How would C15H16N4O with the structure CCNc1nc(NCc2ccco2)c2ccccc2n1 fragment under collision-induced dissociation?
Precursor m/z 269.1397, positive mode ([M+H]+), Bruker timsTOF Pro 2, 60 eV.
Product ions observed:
144.056 100 C8H6N3+
81.035 65 C5H5O+
117.046 25
161.083 19 C8H9N4+
160.075 11
189.114 10 C10H13N4+
118.053 8
102.035 8
119.061 5
90.034 5
143.048 4
